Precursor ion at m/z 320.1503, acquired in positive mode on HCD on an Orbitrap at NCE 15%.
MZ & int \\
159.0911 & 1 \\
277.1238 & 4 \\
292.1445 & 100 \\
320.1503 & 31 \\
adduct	[M+H]+
candidate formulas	C18H17N5O (-0.9 ppm), C15H26FNOS2 (-3.0 ppm), C17H21NO5 (+3.3 ppm); 17 CHNOPSFCl formulas within 5 ppm
formula	C18H17N5O
groups	methoxy, benzene ring, indole
smiles	COc1ccc(-n2nnnc2-c2c[nH]c3c(C)c(C)ccc23)cc1
